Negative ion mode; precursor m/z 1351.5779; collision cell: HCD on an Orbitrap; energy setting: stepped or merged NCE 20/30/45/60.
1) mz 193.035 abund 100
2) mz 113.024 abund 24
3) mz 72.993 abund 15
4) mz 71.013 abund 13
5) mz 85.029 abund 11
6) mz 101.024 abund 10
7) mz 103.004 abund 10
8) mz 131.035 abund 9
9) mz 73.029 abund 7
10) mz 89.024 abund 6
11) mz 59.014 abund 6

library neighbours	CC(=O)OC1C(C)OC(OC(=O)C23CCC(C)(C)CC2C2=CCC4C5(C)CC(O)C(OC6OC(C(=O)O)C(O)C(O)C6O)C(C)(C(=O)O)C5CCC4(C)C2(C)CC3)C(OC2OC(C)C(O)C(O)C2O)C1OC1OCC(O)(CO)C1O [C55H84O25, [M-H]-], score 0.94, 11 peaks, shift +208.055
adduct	[M-H]-
formula	C62H96O32
fragments	193.035 C6H9O7-; 113.024 C5H5O3-; 85.029 C4H5O2-; 72.993 C2HO3-; 71.013 C3H3O2-
diagnostic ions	113.024 = hexuronic-acid or hexose ring fragment; 59.014 = acetate or sugar cross-ring ion
smiles	C12(C)CCC3(C(=O)OC4OC(C)C(OC(C)=O)C(OC5OC(CO)C(O)C(O)C5O)C4OC4OC(C)C(O)C(OC5OC(CO)C(O)C(O)C5O)C4O)C(O)CC(C)(C)CC3C1=CCC1C3(C)CC(O)C(OC4OC(C(=O)O)C(O)C(O)C4O)C(C)(C(=O)O)C3CCC12C
